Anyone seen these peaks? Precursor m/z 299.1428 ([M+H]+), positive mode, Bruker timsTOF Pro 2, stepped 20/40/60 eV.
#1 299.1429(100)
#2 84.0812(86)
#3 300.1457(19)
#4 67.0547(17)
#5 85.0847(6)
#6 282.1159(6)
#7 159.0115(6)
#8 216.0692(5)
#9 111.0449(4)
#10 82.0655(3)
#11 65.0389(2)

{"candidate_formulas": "C14H22N2O3S (+1.4 ppm), C16H23ClO3 (+6.5 ppm), C14H22F4S (-7.8 ppm), C16H20F2O3 (-8.5 ppm), C12H21F3N2OS (+9.6 ppm); 32 CHNOPSFCl formulas within 10 ppm", "formula": "C14H22N2O3S", "fragments": "282.1159 C14H20NO3S+; 84.0812 C5H10N+; 67.0547 C5H7+", "neutral_losses": "H3N (ammonia) to 282.1159", "diagnostic_ions": "84.0812 = tetrahydropyridinium (piperidine type)", "smiles": "Cc1cc(S(=O)(=O)N(C)C2CC3CCC(C2)N3)c(C)o1"}
